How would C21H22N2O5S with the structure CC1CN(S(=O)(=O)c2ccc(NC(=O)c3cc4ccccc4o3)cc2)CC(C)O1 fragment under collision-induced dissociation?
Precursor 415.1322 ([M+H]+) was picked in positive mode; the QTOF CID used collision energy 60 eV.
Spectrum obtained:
65.039 (163, C5H5+), 89.039 (95, C7H5+), 93.034 (92), 145.029 (999, C9H5O2+), 151.055 (74), 152.063 (128), 153.070 (139), 165.070 (102), 178.066 (190), 180.081 (424), 181.066 (153), 207.068 (111), 208.076 (146, C14H10NO+), 236.071 (302, C15H10NO2+)
